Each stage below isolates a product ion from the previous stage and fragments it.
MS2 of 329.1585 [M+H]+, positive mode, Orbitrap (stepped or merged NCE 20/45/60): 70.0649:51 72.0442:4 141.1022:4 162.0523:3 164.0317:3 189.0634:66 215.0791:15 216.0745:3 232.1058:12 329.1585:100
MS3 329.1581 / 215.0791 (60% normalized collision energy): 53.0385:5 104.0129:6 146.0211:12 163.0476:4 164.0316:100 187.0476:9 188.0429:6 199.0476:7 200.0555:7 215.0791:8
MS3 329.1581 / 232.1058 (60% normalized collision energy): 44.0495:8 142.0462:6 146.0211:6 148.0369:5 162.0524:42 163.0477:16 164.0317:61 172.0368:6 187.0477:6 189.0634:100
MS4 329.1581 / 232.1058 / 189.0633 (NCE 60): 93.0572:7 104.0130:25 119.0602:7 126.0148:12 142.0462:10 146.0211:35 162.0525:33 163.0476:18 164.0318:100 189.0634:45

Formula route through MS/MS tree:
C15H20F3N4O+, minus C5H10N2O gives C10H10F3N2+
C15H20F3N4O+, minus C5H7NO gives C10H13F3N3+, minus C2H5N gives C8H8F3N2+
{"formula": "C15H19F3N4O", "smiles": "O=C1NCCCC1N1CCN(c2ccc(C(F)(F)F)cn2)CC1"}
